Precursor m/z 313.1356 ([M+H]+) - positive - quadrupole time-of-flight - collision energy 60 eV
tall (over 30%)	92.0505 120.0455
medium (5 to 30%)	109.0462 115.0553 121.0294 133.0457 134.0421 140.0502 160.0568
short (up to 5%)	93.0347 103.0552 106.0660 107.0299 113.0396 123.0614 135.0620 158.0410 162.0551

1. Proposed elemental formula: C18H17FN2O2
2. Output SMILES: CC(=O)Nc1ccc(C(=O)N2CCc3cccc(F)c3C2)cc1
